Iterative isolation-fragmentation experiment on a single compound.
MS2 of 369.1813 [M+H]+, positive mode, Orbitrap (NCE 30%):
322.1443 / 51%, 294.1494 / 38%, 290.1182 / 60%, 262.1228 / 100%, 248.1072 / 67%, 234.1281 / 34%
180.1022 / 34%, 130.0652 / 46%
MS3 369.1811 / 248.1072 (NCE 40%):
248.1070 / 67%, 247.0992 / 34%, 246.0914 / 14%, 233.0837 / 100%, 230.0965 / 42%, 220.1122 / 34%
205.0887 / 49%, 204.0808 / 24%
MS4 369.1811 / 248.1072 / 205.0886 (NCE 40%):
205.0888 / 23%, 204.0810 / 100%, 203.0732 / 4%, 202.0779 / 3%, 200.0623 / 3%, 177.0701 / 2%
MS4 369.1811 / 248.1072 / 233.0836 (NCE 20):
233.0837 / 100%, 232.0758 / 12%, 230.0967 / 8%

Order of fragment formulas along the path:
C21H25N2O4+, minus C4H11NO3 gives C17H14NO+, minus C2H3O gives C15H11N+
C21H25N2O4+, minus C4H11NO3 gives C17H14NO+, minus CH3 gives C16H11NO+
Q: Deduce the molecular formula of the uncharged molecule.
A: C21H24N2O4
Q: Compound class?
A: Vobasan alkaloids
Q: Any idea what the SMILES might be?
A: CC=C1C[N+](C)([O-])C2Cc3c([nH]c4ccccc34)C(=O)CC1C2C(=O)OC
